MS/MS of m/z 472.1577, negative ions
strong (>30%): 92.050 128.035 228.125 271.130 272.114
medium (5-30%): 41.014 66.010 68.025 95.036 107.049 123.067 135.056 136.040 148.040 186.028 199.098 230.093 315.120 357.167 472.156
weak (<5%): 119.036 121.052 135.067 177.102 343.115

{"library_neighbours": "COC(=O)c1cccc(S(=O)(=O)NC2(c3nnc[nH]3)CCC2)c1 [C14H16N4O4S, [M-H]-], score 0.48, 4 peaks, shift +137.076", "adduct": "[M-H]-", "neutral_mass": "473.1659", "formula": "C20H23N7O7", "smiles": "c1cc(C(=O)NC(CCC(=O)O)C(=O)O)ccc1NCC1CNc2[nH]c(N)nc(=O)c2N1C=O", "name": "Calcium levofolinate", "instrument": "Orbitrap ID-X, MSn scans merged into one pseudo-MS2", "collision_energy": "NCE 20/40/45/60 merged"}
